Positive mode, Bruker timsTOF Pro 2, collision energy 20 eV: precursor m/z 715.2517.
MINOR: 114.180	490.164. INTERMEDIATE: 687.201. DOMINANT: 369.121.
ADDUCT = [2M+Na]+
FORMULA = C16H18F4N2O2
PRECURSOR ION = C32H36F8N4NaO4+
